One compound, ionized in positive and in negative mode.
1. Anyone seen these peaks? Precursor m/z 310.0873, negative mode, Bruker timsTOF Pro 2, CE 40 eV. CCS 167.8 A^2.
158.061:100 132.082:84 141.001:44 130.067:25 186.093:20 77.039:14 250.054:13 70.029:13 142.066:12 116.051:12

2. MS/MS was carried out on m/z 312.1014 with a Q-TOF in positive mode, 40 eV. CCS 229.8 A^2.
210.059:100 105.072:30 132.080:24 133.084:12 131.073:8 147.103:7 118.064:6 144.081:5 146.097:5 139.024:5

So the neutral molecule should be 311.0946 from 310.0873 as [M-H]-, 311.0941 from 312.1014 as [M+H]+.
Question: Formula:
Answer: C13H17N3O4S
Question: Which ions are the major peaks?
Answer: from the [M+H]+ precursor, 210.059 C10H12NO2S+, 144.081 C10H10N+, 132.080 C9H10N+, 131.073 C9H9N+, 118.064 C8H8N+
Question: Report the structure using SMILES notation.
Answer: NC(=O)NC(=O)CCN1CCS(=O)(=O)c2ccccc2C1
